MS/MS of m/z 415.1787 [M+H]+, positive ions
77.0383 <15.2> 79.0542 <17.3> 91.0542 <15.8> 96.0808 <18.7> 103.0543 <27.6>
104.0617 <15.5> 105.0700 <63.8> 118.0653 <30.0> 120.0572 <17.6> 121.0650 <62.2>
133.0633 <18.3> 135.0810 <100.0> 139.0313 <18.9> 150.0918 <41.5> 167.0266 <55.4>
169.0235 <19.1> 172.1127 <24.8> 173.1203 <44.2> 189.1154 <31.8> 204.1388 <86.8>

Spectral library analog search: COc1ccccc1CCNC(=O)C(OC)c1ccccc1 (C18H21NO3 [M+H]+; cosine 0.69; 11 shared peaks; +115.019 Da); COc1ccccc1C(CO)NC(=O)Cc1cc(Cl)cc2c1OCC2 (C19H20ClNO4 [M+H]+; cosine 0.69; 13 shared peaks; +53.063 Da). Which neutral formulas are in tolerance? C23H27ClN2O3 (+1.0 ppm), C15H25F3N4O6 (-2.9 ppm), C18H27ClF4N2O2 (+4.1 ppm), C11H27ClN10O3S (+9.0 ppm); 144 CHNOPSFCl formulas within 10 ppm. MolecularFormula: C23H27ClN2O3. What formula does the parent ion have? C23H28ClN2O3+. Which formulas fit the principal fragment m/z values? 204.1388 C13H18NO+; 135.0810 C9H11O+; 105.0700 C8H9+. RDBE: 11. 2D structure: O(C)c1ccc(C(CN2CCCC2)NC(=O)Cc2cc(Cl)cc3c2OCC3)cc1. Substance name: 2-(5-chloro-2,3-dihydro-1-benzofuran-7-yl)-N-[1-(4-methoxyphenyl)-2-(pyrrolidin-1-yl)ethyl]acetamide. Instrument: Bruker timsTOF Pro 2. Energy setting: 60 eV. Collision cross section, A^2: 201.9.
